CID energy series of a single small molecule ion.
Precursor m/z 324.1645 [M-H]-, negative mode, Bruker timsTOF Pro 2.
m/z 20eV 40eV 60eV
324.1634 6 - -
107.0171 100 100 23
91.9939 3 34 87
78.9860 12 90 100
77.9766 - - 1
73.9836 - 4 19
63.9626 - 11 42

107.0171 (C3H7O2S-) rules the low-energy spectrum, and 78.9860 (CH3O2S-) rules the high-energy one.
FORMULA: C17H27NO3S
NAME: 2-methanesulfonyl-N-{2-methyl-1-[4-(propan-2-yl)phenyl]propyl}propanamide
SMILES: CC(C)c1ccc(C(NC(=O)C(C)S(C)(=O)=O)C(C)C)cc1
